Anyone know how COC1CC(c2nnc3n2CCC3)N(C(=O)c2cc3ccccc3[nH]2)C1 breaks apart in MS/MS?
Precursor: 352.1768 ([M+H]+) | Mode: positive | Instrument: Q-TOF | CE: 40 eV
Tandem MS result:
INTENSE (>30%):
144.045 [C9H6NO+], 110.072 [C5H8N3+]
MODERATE (5-30%):
116.050 [C8H6N+]
FAINT (<5%):
209.141 [C10H17N4O+], 100.076 [C5H10NO+], 89.039, 136.088 [C7H10N3+], 160.088 [C9H10N3+]
